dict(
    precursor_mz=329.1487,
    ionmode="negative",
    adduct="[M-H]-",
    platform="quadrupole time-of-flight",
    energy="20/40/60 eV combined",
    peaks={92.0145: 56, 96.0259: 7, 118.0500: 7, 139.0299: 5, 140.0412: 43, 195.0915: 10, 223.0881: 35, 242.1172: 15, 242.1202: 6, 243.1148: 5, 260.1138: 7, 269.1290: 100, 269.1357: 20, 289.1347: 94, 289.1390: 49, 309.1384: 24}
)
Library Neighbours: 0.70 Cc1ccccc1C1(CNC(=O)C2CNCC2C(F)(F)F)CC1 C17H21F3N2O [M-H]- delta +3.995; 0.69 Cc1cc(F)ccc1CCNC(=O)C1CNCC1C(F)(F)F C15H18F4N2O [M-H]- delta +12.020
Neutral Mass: 330.1555
Formula: C16H21F3N2O2
Smiles: CCOCc1ccccc1CNC(=O)C1CNCC1C(F)(F)F
Name: (3S,4S)-N-{[2-(ethoxymethyl)phenyl]methyl}-4-(trifluoromethyl)pyrrolidine-3-carboxamide
